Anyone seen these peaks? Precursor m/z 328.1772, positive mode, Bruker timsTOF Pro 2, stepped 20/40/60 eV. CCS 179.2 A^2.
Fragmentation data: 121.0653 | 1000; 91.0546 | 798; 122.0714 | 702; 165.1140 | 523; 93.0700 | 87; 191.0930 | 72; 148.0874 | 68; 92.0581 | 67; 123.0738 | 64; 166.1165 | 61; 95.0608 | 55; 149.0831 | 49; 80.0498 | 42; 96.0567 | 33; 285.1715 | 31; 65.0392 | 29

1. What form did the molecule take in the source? [M+H]+
2. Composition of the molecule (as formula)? C17H21N5O2
3. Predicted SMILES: COc1ccccc1CNC(=O)N1CCN(c2ncccn2)CC1
